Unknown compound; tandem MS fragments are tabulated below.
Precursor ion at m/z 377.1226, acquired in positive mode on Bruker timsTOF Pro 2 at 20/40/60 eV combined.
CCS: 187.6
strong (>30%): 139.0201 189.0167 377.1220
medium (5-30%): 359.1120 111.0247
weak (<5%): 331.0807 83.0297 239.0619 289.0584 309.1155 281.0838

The [M+H]+ assignment implies a neutral mass of 377.1226 - 1.0073 = 376.1153 Da.
Taking C18H15F3N4O2 from the 132 candidates at 10 ppm (+1.6 ppm error, RDBE 12).
Observed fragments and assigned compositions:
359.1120 C18H14F3N4O+, loss of water (H2O)
331.0807 C16H10F3N4O+, loss of C2H6O
189.0167 C8H4F3O2+, loss of C10H12N4
139.0201 C7H4FO2+, loss of C11H12F2N4
83.0297 C5H4F+, loss of C13H12F2N4O2
Fragment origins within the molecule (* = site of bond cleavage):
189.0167 *C(=O)c1ccc(OC(F)F)c(F)c1
139.0201 *Oc1ccc(C(*)=O)cc1F
Best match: CCc1n[nH]c(-c2ccccc2NC(=O)c2ccc(OC(F)F)c(F)c2)n1 [C18H15F3N4O2]
